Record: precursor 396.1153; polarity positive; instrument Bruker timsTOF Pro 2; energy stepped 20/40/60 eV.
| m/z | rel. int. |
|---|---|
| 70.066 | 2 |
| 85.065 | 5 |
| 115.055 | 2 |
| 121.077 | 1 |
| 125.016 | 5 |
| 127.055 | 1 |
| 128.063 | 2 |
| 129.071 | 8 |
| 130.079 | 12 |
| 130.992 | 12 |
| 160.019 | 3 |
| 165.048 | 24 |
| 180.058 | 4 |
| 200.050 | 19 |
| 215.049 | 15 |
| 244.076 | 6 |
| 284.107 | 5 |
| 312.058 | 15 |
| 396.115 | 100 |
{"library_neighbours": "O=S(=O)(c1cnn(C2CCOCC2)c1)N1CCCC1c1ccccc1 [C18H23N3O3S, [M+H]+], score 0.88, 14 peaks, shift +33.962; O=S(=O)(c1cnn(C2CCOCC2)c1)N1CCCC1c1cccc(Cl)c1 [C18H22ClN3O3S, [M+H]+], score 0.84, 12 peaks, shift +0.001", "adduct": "[M+H]+", "formula": "C18H22ClN3O3S", "rdbe": "9", "name": "4-{[2-(2-chlorophenyl)pyrrolidin-1-yl]sulfonyl}-1-(oxan-4-yl)-1H-pyrazole", "smiles": "O=S(=O)(c1cnn(C2CCOCC2)c1)N1CCCC1c1ccccc1Cl"}
